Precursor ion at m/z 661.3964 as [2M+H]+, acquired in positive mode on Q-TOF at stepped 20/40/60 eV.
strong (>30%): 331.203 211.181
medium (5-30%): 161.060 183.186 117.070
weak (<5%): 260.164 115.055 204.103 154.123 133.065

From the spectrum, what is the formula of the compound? C19H26N2O3
Structure, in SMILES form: CC(C)CN1CCN(C(=O)c2ccccc2OC2CC2)C(C)C1=O
Identity: 4-(2-cyclopropoxybenzoyl)-3-methyl-1-(2-methylpropyl)piperazin-2-one
